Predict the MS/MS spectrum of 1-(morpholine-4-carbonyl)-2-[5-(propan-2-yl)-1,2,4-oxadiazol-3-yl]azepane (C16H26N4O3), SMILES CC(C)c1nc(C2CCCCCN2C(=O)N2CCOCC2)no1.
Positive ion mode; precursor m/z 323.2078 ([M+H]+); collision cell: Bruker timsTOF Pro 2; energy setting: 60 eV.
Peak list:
mz_values: [70.0291, 77.0386, 79.0543, 82.0650, 96.0813, 98.0969, 114.0552, 123.0920]
intensity_values: [1.00, 0.22, 0.48, 0.30, 0.24, 0.32, 0.59, 0.36]
CCS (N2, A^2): 176.1
